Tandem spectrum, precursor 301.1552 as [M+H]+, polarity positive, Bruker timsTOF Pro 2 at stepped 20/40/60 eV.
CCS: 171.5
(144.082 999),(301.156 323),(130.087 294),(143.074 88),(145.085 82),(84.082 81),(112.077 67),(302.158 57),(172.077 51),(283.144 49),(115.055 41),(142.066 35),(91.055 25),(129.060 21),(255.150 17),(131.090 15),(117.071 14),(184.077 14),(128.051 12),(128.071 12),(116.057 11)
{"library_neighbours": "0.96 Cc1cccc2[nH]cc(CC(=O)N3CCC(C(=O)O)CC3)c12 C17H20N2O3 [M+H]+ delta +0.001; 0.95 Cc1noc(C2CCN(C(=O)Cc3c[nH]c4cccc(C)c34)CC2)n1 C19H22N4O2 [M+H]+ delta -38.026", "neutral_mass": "300.1474", "formula": "C17H20N2O3", "fragments": "144.082 C10H10N+; 143.074 C10H9N+; 130.087 C6H12NO2+; 112.077 C6H10NO+; 84.082 C5H10N+", "name": "1-[2-(6-methyl-1H-indol-3-yl)acetyl]piperidine-3-carboxylic acid", "smiles": "Cc1ccc2c(CC(=O)N3CCCC(C(=O)O)C3)c[nH]c2c1"}
